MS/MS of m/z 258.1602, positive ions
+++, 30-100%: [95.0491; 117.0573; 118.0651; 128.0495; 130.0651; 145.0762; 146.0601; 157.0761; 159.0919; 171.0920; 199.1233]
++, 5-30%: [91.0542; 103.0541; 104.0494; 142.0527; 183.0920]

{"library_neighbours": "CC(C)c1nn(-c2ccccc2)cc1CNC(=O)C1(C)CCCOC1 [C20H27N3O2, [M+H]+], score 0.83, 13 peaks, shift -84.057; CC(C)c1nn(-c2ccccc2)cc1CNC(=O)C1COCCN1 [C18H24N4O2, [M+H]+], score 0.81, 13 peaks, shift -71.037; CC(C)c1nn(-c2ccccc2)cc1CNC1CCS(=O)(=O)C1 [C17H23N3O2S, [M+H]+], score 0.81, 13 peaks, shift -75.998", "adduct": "[M+H]+", "formula": "C15H19N3O", "smiles": "CC(=O)NCc1cn(-c2ccccc2)nc1C(C)C", "instrument": "Orbitrap ID-X", "collision_energy": "60% (normalized)"}
